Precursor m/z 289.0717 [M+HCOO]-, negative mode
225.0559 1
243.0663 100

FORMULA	C14H12O4
FRAGMENTS	243.0663 C14H11O4-
NEUTRAL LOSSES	CH2O2 (formic acid from the adduct) to 243.0663
RDBE	9
GROUPS	phenol, benzene ring
NAME	Gnetol
SMILES	Oc1cc(O)cc(C=Cc2c(O)cccc2O)c1
MAIN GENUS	Gnetum
INSTRUMENT	Orbitrap ID-X
COLLISION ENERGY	15% (normalized)
